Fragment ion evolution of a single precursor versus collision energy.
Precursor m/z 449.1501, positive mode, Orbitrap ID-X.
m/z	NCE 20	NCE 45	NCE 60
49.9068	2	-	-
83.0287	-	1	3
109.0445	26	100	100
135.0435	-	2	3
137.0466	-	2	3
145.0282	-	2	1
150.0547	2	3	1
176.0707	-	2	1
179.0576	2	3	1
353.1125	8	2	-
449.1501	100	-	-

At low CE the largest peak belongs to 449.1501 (C25H22FN2O5+); by high CE, 109.0445 (C7H6F+) is largest.
Q: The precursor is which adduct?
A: [M+H]+
Q: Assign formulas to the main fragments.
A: 109.0445 C7H6F+
Q: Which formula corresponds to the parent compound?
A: C25H21FN2O5
Q: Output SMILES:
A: c1cc(F)ccc1CN1CCc2c(OCC(=O)Nc3ccc4c(c3)OCO4)cccc2C1=O
